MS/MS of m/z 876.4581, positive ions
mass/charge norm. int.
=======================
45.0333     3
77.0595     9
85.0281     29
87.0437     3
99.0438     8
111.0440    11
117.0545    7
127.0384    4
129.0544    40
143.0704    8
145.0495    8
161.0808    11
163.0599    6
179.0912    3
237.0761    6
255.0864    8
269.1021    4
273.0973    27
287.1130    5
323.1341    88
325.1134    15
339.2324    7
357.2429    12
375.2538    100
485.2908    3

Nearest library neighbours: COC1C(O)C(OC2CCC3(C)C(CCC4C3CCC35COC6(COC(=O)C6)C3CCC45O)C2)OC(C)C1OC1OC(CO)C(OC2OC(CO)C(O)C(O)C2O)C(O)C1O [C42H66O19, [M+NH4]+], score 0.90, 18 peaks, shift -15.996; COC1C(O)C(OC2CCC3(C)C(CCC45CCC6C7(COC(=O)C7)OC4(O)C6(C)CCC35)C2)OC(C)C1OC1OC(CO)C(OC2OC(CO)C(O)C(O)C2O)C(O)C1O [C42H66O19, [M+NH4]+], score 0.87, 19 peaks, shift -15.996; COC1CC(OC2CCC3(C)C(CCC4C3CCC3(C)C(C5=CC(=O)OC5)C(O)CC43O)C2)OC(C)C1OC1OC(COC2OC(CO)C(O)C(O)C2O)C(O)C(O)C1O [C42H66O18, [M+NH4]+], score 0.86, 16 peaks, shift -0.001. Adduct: [M+NH4]+. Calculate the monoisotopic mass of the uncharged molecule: 858.4249. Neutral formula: C42H66O18. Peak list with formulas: 375.2538 C23H35O4+, 323.1341 C13H23O9+, 129.0544 C6H9O3+. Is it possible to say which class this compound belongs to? Steroid lactones. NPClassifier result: Terpenoids / Steroids / Cardenolides. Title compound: Thevetin B. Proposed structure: COC1C(O)C(OC2CCC3(C)C(CCC4C3CCC3(C)C(C5=CC(=O)OC5)CCC43O)C2)OC(C)C1OC1OC(COC2OC(CO)C(O)C(O)C2O)C(O)C(O)C1O. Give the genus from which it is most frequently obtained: Thevetia. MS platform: Orbitrap ID-X. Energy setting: NCE 15.
